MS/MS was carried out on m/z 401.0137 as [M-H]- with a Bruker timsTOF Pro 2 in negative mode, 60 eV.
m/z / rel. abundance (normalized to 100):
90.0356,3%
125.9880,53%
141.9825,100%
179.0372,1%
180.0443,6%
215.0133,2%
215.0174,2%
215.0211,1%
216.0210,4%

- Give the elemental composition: C16H16Cl2N2O4S
- Product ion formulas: 90.0356 C6H4N-
- Identify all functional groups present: amide; phenol; aniline nitrogen; sulfonamide; benzene ring; aryl chloride
- Structure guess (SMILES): CC(C)NC(=O)c1ccc(Cl)c(NS(=O)(=O)c2cccc(Cl)c2O)c1
